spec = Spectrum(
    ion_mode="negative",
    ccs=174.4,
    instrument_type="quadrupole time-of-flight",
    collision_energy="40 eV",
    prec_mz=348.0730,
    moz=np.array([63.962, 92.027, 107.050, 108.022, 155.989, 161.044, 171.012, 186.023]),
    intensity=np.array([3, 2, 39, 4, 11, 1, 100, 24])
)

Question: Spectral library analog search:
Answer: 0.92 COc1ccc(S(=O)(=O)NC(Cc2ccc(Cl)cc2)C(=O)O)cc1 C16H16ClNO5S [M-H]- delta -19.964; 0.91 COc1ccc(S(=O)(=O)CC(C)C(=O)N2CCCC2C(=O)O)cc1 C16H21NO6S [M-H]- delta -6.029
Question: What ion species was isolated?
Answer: [M-H]-
Question: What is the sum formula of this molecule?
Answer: C14H17F2NO5S
Question: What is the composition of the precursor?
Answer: C14H16F2NO5S-
Question: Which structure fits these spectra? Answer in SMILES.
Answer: COc1ccc(S(=O)(=O)NC2(C(=O)O)CCC(F)(F)CC2)cc1
Question: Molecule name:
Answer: 4,4-difluoro-1-(4-methoxybenzenesulfonamido)cyclohexane-1-carboxylic acid
